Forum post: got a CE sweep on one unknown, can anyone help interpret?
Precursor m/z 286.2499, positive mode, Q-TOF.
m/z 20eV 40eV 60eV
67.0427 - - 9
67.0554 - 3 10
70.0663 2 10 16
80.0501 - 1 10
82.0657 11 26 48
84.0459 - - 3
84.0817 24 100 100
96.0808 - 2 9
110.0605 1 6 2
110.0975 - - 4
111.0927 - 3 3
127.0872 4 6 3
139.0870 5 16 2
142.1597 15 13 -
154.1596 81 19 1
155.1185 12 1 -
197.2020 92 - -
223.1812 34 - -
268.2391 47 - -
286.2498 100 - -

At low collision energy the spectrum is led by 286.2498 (C15H32N3O2+); at high energy, 84.0817 (C5H10N+) takes over.
1. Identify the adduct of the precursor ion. [M+H]+
2. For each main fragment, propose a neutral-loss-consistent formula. 268.2391 C15H30N3O+; 223.1812 C13H23N2O+; 197.2020 C12H25N2+; 155.1185 C8H15N2O+; 154.1596 C10H20N+; 142.1597 C9H20N+; 139.0870 C7H11N2O+; 84.0817 C5H10N+
3. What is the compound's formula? C15H31N3O2
4. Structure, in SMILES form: CCNC(=O)N1CCC(NCC(C)(O)C(C)CC)CC1
